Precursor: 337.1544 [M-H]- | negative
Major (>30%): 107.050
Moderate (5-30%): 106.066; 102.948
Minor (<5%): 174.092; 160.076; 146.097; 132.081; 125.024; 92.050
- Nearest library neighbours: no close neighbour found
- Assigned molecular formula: C20H22N2O3
- Which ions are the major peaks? 107.050 C7H7O-, 106.066 C7H8N-, 92.050 C6H6N-
- Please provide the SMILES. c1ccc(OCC(=O)NCC2CC(=O)N(c3ccccc3)C2)c(C)c1
- Which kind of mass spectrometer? Orbitrap ID-X
- Collision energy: 60% (normalized)
